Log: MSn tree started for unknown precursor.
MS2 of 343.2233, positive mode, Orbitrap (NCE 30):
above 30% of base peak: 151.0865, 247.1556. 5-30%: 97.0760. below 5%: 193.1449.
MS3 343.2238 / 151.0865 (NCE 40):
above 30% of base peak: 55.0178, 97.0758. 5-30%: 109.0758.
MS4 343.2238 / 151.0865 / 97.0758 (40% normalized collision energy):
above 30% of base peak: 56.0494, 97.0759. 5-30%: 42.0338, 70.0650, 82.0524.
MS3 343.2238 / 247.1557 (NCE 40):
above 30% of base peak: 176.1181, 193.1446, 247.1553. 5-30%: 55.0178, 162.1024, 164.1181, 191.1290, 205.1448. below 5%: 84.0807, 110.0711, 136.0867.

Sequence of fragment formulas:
C18H27N6O+, minus C10H16N4 gives C8H11N2O+, minus C3H2O gives C5H9N2+
C18H27N6O+, minus C5H8N2 gives C13H19N4O+
1. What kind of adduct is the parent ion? [M+H]+
2. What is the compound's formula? C18H26N6O
3. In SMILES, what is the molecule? C(=O)(CCn1nc(C)cc1C)N1CCCC(c2n[nH]c(C3CC3)n2)C1
4. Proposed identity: 1-[3-(5-CYCLOPROPYL-4H-1,2,4-TRIAZOL-3-YL)PIPERIDIN-1-YL]-3-(3,5-DIMETHYL-1H-PYRAZOL-1-YL)PROPAN-1-ONE
